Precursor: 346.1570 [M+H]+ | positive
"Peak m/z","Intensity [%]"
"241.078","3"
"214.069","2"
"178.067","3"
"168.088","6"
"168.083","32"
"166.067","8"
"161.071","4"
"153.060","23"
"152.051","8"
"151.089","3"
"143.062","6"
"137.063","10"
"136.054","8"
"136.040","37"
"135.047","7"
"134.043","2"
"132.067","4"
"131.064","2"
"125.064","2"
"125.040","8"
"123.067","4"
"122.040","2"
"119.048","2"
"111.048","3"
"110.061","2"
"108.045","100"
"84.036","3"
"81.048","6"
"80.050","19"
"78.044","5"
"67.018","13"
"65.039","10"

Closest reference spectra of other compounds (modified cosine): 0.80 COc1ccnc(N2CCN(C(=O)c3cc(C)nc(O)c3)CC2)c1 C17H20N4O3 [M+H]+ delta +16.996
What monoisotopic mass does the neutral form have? 345.1489
What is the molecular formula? C18H20FN3O3
What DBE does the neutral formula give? 10
Notes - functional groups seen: amide; methoxy; aniline nitrogen; benzene ring; pyridine; piperazine; aryl fluoride
Common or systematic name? 4-[4-(4-fluoro-3-methoxyphenyl)piperazine-1-carbonyl]-6-methylpyridin-2-ol
Proposed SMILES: COc1cc(N2CCN(C(=O)c3cc(C)nc(O)c3)CC2)ccc1F
Which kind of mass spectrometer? Bruker timsTOF Pro 2
Which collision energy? 60 eV
CCS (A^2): 189.7
